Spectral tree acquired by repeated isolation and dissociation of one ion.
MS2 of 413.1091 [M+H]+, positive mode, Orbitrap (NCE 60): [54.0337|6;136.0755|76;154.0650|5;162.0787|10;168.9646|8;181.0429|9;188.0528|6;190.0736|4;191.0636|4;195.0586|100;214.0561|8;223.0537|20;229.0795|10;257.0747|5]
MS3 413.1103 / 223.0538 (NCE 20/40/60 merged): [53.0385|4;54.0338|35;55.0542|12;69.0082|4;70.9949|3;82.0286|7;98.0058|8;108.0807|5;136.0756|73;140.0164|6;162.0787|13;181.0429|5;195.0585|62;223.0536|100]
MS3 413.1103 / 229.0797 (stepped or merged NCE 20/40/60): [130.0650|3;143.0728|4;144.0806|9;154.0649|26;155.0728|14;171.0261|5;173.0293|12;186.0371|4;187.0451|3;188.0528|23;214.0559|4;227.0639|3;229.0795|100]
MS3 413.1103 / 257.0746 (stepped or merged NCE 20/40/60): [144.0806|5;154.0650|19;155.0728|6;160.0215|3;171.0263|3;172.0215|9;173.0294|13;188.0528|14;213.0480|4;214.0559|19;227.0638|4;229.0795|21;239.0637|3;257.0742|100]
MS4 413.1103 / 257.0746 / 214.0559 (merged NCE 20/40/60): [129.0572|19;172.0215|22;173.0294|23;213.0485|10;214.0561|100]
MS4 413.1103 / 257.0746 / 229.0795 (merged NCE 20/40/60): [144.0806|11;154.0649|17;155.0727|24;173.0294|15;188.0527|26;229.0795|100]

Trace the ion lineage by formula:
C20H21N4O2S2+, minus C10H10N2S gives C10H11N2O2S+
C20H21N4O2S2+, minus C7H8N2O2S gives C13H13N2S+
C20H21N4O2S2+, minus C6H8N2OS gives C14H13N2OS+, minus C2H3O gives C12H10N2S+
C20H21N4O2S2+, minus C6H8N2OS gives C14H13N2OS+, minus CO gives C13H13N2S+
So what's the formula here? C20H20N4O2S2
Predicted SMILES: Cc1nc(-c2ccccc2NC(=O)CC2CSc3nc(C)c(C)c(=O)n32)cs1
